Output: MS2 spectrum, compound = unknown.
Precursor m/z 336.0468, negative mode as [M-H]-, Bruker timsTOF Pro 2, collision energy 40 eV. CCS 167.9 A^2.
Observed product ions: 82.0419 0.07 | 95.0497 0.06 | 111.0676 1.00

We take [M-H]-, so the intact neutral weighs 336.0468 + 1.0073 = 337.0541 Da.
Elemental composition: C13H16BrN5O, +0.8 ppm, RDBE 8.
Formulas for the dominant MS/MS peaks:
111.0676 C4H7N4-, loss of C9H8BrNO
82.0419 C3H4N3-, loss of C10H11BrN2O
Assigned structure Cc1ccc(Br)c(CNC(=O)NCc2nc(C)n[nH]2)c1; molecular formula C13H16BrN5O.
